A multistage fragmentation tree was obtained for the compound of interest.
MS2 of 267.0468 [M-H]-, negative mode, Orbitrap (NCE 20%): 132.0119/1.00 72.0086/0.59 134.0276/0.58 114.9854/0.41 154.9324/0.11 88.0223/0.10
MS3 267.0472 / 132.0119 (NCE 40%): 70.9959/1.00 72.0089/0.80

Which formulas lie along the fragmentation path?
C8H15N2O4S2-, minus C4H9NO2S gives C4H6NO2S-
Deduce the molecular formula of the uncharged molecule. C8H16N2O4S2. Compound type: Carboxylic acids and derivatives / Amino acids, peptides, and analogues. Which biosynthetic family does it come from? Amino acids and Peptides; Small peptides; Aminoacids. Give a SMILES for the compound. C(CSSCCC(N)C(=O)O)C(N)C(=O)O. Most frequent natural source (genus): Homo.
